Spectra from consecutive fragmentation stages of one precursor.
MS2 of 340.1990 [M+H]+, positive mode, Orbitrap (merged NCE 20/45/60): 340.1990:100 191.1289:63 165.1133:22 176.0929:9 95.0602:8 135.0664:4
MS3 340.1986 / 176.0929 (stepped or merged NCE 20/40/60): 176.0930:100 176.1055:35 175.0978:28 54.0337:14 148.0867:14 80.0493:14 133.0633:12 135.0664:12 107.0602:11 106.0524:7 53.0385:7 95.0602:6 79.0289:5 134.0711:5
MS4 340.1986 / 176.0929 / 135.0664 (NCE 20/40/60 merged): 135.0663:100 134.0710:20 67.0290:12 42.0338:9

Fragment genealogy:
C16H22N9+, minus C8H12N4 gives C8H10N5+, minus C2H3N gives C6H7N4+
1. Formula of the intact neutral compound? C16H21N9
2. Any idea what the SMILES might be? Cc1nnc2ccc(N3CCN(c4cc(N(C)C)ncn4)CC3)nn12
